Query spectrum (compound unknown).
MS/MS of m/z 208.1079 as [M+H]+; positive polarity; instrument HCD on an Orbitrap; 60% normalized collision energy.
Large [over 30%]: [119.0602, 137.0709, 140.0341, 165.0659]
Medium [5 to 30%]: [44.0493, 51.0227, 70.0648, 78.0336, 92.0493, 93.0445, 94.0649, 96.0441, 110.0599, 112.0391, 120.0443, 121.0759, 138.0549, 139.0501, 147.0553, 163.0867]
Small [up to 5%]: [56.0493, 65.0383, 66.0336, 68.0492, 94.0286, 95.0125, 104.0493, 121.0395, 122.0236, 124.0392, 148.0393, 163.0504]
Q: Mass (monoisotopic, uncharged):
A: 207.1008
Q: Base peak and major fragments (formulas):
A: 165.0659 C8H9N2O2+; 147.0553 C8H7N2O+; 137.0709 C7H9N2O+; 121.0759 C7H9N2+; 119.0602 C7H7N2+; 96.0441 C5H6NO+; 78.0336 C5H4N+; 44.0493 C2H6N+
Q: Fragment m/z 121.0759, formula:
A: C7H9N2+
Q: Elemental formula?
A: C10H13N3O2
Q: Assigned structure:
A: O=C(O)c1ccc(N2CCNCC2)nc1
